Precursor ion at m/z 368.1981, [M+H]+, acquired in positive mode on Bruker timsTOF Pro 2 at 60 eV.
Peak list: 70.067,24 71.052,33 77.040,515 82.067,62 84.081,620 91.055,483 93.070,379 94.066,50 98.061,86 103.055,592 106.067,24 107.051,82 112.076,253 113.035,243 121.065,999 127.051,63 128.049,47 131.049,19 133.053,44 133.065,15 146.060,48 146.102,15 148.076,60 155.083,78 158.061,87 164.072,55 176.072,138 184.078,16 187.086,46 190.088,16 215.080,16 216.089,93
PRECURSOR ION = C21H26N3O3+
FORMULA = C21H25N3O3
RDBE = 11
NAME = 1-[2-(3-hydroxyphenyl)ethyl]-3-methyl-3-(2-oxo-1-phenylpiperidin-3-yl)urea
SMILES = CN(C(=O)NCCc1cccc(O)c1)C1CCCN(c2ccccc2)C1=O
